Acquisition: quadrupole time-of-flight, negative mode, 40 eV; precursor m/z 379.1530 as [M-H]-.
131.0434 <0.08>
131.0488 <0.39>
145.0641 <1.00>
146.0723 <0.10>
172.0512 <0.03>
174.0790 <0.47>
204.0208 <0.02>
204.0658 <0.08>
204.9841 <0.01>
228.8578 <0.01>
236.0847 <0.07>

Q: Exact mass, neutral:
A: 380.1597
Q: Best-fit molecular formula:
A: C19H20N6O3
Q: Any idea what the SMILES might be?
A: Cc1nnnn1-c1cccc(NC(=O)c2ccccc2OCC(=O)N(C)C)c1
